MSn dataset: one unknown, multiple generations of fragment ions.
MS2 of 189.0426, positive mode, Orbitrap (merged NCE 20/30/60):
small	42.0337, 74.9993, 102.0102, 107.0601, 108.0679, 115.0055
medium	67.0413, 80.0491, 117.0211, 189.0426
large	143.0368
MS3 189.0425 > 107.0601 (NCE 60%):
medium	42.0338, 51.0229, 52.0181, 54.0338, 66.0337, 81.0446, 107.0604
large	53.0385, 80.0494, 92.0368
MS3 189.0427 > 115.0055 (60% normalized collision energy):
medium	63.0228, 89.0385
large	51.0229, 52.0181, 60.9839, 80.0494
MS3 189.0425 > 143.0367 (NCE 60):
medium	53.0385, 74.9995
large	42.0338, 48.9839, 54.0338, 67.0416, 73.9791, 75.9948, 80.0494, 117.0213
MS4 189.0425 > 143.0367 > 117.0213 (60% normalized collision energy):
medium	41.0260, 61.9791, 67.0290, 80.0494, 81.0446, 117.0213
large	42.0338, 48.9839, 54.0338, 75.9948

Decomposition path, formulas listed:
C7H10ClN2O2+ -(CH3ClO2)-> C6H7N2+
C7H10ClN2O2+ -(C3H6O2)-> C4H4ClN2+
C7H10ClN2O2+ -(CH2O2)-> C6H8ClN2+ -(C2H2)-> C4H6ClN2+
Q: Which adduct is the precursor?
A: [M+H]+
Q: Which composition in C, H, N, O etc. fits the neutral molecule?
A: C7H9ClN2O2
Q: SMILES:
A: Cc1c(Cl)cnn1C(C)C(=O)O
